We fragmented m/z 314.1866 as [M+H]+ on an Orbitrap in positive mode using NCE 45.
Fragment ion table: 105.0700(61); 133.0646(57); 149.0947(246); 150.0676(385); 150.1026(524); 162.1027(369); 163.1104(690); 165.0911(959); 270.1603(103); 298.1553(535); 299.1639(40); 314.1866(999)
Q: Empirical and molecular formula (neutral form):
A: C18H23N3O2
Q: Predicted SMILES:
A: COc1ccc(CCNc2nc(C)nc3c2CCC3)cc1OC
